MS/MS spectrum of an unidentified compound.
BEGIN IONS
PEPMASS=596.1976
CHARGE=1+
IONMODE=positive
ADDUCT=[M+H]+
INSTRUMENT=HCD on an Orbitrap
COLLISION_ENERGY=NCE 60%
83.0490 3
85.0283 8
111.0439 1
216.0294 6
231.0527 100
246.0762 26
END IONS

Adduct [M+H]+ -> M = 596.1976 - 1.0073 = 595.1903 Da
Q: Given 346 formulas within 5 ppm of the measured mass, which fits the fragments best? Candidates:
C27H24F3N9O4 0.0 ppm, 100%
C22H30N9O9P -0.1 ppm, 100%
C23H29F4N5O9 +0.3 ppm, 100%
C27H33NO14 +0.4 ppm, 100%
Coverage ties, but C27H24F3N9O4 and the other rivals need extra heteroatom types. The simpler C27H33NO14 is right (+0.4 ppm; RDBE 12).
Product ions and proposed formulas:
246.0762 C13H12NO4+, loss of C14H22O10
231.0527 C12H9NO4+, loss of C15H25O10
85.0283 C4H5O2+, loss of C23H29NO12
83.0490 C5H7O+, loss of C22H27NO13
Portions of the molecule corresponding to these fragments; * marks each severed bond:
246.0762 *Oc1ccc2c(OC)c3ccoc3nc2c1OC
What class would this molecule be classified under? Organooxygen compounds / Carbohydrates and carbohydrate conjugates
Everything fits Haplosidine, C27H33NO14, SMILES COc1c2ccoc2nc2c(OC)c(OC3OC(C)C(O)C(OC4OC(CO)C(O)C(O)C4O)C3OC(C)=O)ccc12.
